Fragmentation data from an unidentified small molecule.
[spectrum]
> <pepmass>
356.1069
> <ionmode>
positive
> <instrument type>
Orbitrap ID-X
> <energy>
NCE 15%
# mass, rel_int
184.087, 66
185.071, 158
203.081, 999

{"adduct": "[M+H]+", "neutral_mass": "355.0991", "formula": "C18H17N3O3S", "groups": "amide; sulfonamide; benzene ring; pyrazole", "smiles": "Cc1ccc(S(=O)(=O)NC(=O)c2cc(C)n(-c3ccccc3)n2)cc1"}
